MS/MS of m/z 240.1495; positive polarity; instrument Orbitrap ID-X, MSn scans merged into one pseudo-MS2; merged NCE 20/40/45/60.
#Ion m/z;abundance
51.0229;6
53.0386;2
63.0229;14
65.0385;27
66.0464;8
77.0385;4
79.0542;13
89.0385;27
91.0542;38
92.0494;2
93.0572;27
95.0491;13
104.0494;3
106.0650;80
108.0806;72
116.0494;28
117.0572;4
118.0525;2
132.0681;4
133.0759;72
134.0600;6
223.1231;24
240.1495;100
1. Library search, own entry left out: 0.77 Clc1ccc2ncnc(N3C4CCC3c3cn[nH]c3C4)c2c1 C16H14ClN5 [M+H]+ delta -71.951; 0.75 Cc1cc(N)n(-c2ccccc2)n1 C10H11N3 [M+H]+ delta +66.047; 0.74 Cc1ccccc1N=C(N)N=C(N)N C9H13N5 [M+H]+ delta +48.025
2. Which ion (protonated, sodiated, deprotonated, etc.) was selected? [M+H]+
3. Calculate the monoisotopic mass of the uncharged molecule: 239.1422
4. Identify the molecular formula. C15H17N3
5. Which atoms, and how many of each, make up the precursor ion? C15H18N3+
6. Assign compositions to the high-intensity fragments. 223.1231 C15H15N2+, 133.0759 C8H9N2+, 116.0494 C8H6N+, 108.0806 C7H10N+, 106.0650 C7H8N+, 93.0572 C6H7N+, 91.0542 C7H7+, 89.0385 C7H5+
7. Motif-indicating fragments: 77.0385 = phenyl
8. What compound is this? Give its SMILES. Cc1ccccc1N=C(N)Nc1ccccc1C
9. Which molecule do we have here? 1,3-Di-o-tolylguanidine
